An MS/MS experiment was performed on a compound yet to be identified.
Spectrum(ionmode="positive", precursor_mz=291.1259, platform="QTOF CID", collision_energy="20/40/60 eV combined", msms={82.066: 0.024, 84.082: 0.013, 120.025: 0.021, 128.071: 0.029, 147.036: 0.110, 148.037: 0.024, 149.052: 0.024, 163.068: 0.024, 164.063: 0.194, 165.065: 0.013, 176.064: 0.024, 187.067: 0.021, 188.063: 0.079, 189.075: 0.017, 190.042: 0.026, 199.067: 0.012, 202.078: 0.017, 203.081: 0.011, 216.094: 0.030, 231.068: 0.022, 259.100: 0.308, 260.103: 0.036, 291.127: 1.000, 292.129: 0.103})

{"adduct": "[M+H]+", "formula": "C14H15FN4O2", "name": "methyl 3-[(6-fluoroquinazolin-4-yl)amino]pyrrolidine-1-carboxylate", "smiles": "COC(=O)N1CCC(Nc2ncnc3ccc(F)cc23)C1"}
